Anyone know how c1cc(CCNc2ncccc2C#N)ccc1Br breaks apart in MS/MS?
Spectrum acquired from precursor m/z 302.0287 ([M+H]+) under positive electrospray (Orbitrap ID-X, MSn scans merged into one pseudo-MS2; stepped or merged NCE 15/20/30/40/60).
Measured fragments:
peak 104.0619 / 100
peak 182.9805 / 84
peak 302.0290 / 36
peak 78.0463 / 33
peak 103.0541 / 24
peak 77.0385 / 11
peak 95.0491 / 6
peak 51.0229 / 5
peak 134.9561 / 5
peak 118.9248 / 3
peak 52.0307 / 3
